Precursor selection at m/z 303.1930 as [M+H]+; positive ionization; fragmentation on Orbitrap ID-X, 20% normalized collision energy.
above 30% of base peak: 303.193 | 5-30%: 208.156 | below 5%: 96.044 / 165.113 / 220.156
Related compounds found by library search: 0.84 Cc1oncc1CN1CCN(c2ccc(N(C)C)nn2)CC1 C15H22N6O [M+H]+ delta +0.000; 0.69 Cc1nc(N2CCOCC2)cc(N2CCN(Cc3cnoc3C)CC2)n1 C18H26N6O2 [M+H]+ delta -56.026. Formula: C15H22N6O. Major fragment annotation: 208.156 C10H18N5+. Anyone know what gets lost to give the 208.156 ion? C5H5NO. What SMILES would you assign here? CCNc1nccc(N2CCN(Cc3cnoc3C)CC2)n1.
